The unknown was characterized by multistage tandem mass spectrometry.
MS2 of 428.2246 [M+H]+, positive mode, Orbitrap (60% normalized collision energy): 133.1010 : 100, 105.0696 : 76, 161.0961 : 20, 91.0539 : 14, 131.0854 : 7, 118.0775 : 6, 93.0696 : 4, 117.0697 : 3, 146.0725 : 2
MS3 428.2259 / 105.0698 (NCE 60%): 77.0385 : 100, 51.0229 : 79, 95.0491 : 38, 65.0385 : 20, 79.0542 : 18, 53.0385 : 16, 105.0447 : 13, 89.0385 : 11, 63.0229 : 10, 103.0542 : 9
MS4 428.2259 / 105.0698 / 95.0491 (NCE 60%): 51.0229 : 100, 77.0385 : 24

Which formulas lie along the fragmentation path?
C25H34NO3S+, minus C17H25NO3S gives C8H9+
Formula: C25H33NO3S
Smiles: CC(C)c1ccc(CN(C(=O)c2ccc(C(C)(C)C)cc2)C2CCS(=O)(=O)C2)cc1
Name: 4-tert-butyl-N-(1,1-dioxidotetrahydrothiophen-3-yl)-N-[4-(propan-2-yl)benzyl]benzamide
